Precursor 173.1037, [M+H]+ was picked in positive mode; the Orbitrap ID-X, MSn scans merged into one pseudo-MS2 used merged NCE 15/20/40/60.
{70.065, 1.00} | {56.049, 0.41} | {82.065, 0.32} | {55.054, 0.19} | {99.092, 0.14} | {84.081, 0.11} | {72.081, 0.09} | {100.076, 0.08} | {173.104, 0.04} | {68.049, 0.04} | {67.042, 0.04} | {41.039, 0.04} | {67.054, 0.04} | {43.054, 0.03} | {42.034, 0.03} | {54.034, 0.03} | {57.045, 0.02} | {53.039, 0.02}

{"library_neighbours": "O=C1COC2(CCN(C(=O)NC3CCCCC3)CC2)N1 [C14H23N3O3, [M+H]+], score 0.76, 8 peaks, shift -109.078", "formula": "C6H12N4O2", "smiles": "[N-]=[N+]=NCCCCC(N)C(=O)O", "name": "azidonorleucine"}
